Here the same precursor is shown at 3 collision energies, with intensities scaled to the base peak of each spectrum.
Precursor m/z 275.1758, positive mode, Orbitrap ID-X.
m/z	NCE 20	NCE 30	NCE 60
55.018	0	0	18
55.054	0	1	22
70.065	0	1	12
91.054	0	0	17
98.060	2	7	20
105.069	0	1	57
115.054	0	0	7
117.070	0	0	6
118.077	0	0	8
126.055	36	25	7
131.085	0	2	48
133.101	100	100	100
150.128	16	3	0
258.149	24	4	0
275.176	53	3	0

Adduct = [M+H]+
Fragments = 258.149 C16H20NO2+, 150.128 C10H16N+, 133.101 C10H13+, 131.085 C10H11+, 126.055 C6H8NO2+, 105.069 C8H9+, 98.060 C5H8NO+, 91.054 C7H7+
Formula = C16H22N2O2
Smiles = Cc1cccc(C)c1CCNC(=O)C1CCNC(=O)C1
